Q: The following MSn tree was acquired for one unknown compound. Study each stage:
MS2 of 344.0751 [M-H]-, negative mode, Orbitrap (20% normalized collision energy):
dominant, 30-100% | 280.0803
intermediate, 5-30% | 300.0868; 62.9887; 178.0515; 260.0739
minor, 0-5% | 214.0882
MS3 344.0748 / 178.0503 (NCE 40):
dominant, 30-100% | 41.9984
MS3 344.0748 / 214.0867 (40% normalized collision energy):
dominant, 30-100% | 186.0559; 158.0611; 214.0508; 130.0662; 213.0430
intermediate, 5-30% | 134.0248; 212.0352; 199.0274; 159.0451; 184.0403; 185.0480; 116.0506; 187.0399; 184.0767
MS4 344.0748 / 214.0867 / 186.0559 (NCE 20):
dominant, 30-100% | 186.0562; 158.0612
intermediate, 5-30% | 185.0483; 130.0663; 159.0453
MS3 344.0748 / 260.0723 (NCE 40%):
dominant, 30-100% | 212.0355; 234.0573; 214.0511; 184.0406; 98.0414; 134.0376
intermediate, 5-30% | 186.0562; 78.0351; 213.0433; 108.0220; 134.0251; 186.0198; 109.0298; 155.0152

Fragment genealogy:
C15H13F3NO5-, minus C6H5F3O2 gives C9H8NO3-
C15H13F3NO5-, minus C2HF3O3 gives C13H12NO2-, minus C2H4 gives C11H8NO2-
C15H13F3NO5-, minus CH2F2O2 gives C14H11FNO3-
FORMULA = C15H14F3NO5
SMILES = O=C(c1ccc2c(c1)OCCO2)N1CCC(C(=O)O)(C(F)(F)F)C1
NAME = 1-(2,3-dihydro-1,4-benzodioxine-6-carbonyl)-3-(trifluoromethyl)pyrrolidine-3-carboxylic acid
